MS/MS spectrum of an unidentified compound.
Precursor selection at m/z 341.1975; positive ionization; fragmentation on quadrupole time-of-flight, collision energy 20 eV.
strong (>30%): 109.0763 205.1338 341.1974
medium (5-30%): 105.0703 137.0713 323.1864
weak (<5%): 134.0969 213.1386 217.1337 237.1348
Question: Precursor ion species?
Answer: [M+H]+
Question: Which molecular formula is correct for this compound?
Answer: C19H24N4O2
Question: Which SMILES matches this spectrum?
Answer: Cc1ccc(CN2CCC(NC(=O)Cc3c(C)n[nH]c3C)C2=O)cc1
